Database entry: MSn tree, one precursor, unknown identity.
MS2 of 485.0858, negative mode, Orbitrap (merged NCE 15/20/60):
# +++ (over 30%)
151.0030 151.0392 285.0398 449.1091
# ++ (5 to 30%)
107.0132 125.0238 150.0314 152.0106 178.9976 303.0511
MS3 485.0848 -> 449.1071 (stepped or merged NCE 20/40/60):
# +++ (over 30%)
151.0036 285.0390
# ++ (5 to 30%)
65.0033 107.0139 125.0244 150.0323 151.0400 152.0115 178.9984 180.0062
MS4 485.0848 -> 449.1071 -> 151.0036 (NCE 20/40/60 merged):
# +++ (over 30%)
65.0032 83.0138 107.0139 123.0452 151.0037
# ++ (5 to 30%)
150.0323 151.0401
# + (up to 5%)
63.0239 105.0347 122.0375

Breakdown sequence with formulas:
C21H22ClO11- -(ClH)-> C21H21O11- -(C14H18O7)-> C7H3O4-
- State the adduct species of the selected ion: [M+Cl]-
- Proposed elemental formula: C21H22O11
- Predicted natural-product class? Shikimates and Phenylpropanoids / Flavonoids / Dihydroflavonols
- Elucidated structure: CC1OC(OC2C(=O)c3c(O)cc(O)cc3OC2c2ccc(O)c(O)c2)C(O)C(O)C1O
